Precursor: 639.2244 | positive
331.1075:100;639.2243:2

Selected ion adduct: [2M+Na]+
Which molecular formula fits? C15H17FN2O4
Rings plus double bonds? 8
Instrument: Bruker timsTOF Pro 2
CE: 20 eV
CCS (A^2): 225.0
